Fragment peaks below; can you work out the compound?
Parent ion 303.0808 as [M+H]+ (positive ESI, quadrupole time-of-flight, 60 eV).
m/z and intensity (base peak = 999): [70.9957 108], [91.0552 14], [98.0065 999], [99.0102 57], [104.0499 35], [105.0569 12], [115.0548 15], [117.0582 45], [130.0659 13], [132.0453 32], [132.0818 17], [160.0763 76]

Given [M+H]+, one obtains M = 303.0808 - 1.0073 = 302.0735 Da.
Accurate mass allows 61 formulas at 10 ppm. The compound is C15H14N2O3S (+3.3 ppm, 10 rings plus double bonds).
Candidate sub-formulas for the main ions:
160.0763 C10H10NO+, loss of C5H5NO2S
132.0453 C8H6NO+, loss of C7H9NO2S
117.0582 C8H7N+, loss of C7H8NO3S
104.0499 C7H6N+, loss of C8H9NO3S
98.0065 C4H4NS+, loss of C11H11NO3
Rough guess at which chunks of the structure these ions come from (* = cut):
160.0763 *c1cccc(N2CCCC2=O)c1
98.0065 *Cc1cncs1
Pretty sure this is O=C(OCc1cncs1)c1cccc(N2CCCC2=O)c1 - formula checks out as C15H14N2O3S.
Isomers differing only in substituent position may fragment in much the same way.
